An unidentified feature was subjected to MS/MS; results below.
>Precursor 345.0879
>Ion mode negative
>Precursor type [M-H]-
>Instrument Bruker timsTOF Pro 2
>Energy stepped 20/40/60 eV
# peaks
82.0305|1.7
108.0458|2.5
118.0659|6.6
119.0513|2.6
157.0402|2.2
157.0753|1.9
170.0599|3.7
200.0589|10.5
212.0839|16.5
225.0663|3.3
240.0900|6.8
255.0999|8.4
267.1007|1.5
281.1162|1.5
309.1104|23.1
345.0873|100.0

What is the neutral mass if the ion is [M-H]-? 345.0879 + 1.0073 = 346.0952 Da.
Against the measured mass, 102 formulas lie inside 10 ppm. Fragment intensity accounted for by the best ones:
C10H18ClF3N6S -0.7 ppm, 94%
C12H16ClFN6O3 -1.4 ppm, 91%
C15H15ClN6O2 +2.0 ppm, 100%
C13H20ClN4O3P -2.8 ppm, 96%
C15H23ClN2OS2 +3.3 ppm, 94%
Fragment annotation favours C15H15ClN6O2, with a +2.0 ppm error and RDBE of 11.
Taking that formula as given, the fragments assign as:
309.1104 C15H13N6O2-, loss of hydrogen chloride (ClH)
118.0659 C8H8N-, loss of C7H6ClN5O2
Annotated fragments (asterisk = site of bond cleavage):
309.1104 *c1onc(C)c1CCC(=O)Nc1cccc(Cc2nn[nH]n2)c1
The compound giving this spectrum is 3-(5-chloro-3-methyl-1,2-oxazol-4-yl)-N-{3-[(2H-1,2,3,4-tetrazol-5-yl)methyl]phenyl}propanamide, C15H15ClN6O2, SMILES Cc1noc(Cl)c1CCC(=O)Nc1cccc(Cc2nn[nH]n2)c1.
